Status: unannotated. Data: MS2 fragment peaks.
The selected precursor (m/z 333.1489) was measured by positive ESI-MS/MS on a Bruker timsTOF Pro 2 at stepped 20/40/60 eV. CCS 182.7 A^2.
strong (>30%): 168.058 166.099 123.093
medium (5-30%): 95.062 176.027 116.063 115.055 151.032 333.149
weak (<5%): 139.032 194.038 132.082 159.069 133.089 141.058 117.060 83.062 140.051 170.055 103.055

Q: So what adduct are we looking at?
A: [M+H]+
Q: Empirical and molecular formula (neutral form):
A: C17H21ClN4O
Q: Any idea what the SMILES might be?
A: C1Cc2c(Cl)cccc2CN1C(=O)NC(C)Cc1cc(C)[nH]n1
